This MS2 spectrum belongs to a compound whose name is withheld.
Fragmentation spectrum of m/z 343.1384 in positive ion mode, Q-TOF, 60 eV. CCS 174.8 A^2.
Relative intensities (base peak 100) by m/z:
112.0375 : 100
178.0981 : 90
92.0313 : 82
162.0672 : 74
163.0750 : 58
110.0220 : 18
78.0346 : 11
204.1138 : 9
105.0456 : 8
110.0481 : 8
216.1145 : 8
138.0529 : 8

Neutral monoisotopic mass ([M+H]+): 343.1384 - 1.0073 = 342.1311 Da
68 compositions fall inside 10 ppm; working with C15H17F3N4O2 (+2.2 ppm; RDBE 8).
Sub-formulas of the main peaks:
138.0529 C5H7F3N+, loss of C10H11N3O2
112.0375 C3H5F3N+, loss of C12H13N3O2
110.0220 C3H3F3N+, loss of C12H15N3O2
92.0313 C3H4F2N+, loss of C12H14FN3O2
Pieces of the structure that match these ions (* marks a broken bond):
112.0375 *CN(*)CC(F)(F)F
110.0220 *CN(*)CC(F)(F)F
Compound: CCc1nn(C2CCN(CC(F)(F)F)C2=O)c(=O)c(C#N)c1CC; Formula: C15H17F3N4O2
